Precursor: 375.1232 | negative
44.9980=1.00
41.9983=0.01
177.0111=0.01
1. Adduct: [M+HCOO]-
2. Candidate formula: C17H19ClN4O
3. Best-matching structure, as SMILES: Cn1nnc2c1CCC(NC(=O)C1CC1c1ccc(Cl)cc1)C2
4. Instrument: Orbitrap ID-X
5. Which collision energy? NCE 60%
